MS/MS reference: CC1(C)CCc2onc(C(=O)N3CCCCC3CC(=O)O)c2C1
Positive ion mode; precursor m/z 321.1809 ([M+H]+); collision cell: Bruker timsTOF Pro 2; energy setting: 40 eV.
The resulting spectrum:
over 30%	150.0924; 233.1657; 261.1607
5 to 30%	84.0814; 93.0706; 99.0924; 178.0876; 179.0847; 215.1549; 216.1402; 218.1068
